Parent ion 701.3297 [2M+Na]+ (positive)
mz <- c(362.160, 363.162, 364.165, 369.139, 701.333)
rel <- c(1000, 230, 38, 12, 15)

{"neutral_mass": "339.1695", "formula": "C18H21N5O2", "precursor_ion": "C36H42N10NaO4+", "instrument": "Bruker timsTOF Pro 2", "collision_energy": "20 eV", "ccs": "263.9"}
